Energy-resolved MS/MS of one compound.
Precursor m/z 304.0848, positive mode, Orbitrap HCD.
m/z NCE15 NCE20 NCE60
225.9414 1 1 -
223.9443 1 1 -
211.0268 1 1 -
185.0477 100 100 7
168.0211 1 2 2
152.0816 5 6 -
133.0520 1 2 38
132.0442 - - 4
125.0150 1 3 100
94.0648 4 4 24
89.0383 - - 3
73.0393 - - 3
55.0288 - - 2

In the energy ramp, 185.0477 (C8H10ClN2O+) starts as the base peak and 125.0150 (C7H6Cl+) ends as it.
- Give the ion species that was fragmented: [M+H]+
- What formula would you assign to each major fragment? 185.0477 C8H10ClN2O+, 125.0150 C7H6Cl+, 94.0648 C6H8N+
- So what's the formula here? C15H14ClN3O2
- Please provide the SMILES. O=C(Cc1ccccc1Cl)NNC(=O)Nc1ccccc1
